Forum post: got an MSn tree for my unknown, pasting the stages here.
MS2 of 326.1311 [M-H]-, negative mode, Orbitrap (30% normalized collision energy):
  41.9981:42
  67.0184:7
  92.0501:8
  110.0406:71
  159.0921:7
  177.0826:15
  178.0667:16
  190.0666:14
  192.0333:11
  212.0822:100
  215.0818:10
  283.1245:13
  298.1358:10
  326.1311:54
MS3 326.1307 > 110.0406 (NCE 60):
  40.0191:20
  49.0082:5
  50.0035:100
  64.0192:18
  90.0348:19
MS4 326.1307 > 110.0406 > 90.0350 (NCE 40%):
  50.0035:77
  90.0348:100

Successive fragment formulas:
C18H17FN3O2- -(C12H12N2O2)-> C6H5FN- -(FH)-> C6H4N-
Question: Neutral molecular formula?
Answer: C18H18FN3O2
Question: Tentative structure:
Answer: O=C(Nc1cccc(F)c1)NC1CCCN(c2ccccc2)C1=O
